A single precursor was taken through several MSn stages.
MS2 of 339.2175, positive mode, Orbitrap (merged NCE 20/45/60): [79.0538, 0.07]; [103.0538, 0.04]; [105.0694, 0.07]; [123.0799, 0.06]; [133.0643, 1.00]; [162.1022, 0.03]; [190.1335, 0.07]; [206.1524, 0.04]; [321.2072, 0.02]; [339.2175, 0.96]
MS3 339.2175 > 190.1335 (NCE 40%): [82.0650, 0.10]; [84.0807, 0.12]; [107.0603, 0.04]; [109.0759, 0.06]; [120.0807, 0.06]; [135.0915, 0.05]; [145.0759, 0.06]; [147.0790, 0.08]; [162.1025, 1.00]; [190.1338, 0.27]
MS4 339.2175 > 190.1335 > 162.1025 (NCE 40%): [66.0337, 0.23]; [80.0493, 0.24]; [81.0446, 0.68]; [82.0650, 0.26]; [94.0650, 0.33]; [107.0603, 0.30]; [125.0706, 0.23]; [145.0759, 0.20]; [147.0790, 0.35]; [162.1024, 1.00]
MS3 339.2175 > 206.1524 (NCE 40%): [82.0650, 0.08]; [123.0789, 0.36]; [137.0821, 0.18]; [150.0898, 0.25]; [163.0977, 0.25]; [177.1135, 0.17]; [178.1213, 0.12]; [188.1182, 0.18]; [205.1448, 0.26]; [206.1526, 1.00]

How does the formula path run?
C20H27N4O+ -(C9H11NO)-> C11H16N3+ -(C2H4)-> C9H12N3+
C20H27N4O+ -(C9H9O)-> C11H18N4+
Precursor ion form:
[M+H]+
Formula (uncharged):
C20H26N4O
Structure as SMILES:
CCc1ccc(C(=O)NCc2cc(C)nc(N3CCCCC3)n2)cc1
